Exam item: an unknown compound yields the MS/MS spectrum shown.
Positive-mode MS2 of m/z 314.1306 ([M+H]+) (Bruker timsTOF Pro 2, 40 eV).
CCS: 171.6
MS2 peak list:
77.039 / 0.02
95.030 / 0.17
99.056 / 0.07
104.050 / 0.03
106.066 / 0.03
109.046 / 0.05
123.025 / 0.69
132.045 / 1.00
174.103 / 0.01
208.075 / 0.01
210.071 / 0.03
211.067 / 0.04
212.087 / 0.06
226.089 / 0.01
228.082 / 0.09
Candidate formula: C17H16FN3O2. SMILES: O=C(Nc1ccccc1CN1CCNC1=O)c1cccc(F)c1.
